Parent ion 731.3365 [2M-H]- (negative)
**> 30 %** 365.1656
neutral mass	366.1726
formula	C17H26N4O3S
fragments	365.1656 C17H25N4O3S-
instrument	Bruker timsTOF Pro 2
collision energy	20/40/60 eV combined
